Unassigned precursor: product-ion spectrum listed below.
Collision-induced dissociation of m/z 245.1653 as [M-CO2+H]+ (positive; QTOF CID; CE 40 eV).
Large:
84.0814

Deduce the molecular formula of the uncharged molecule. C16H20N2O3. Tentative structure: CC1Cc2ccccc2N1C(=O)CN1CCCC1C(=O)O.
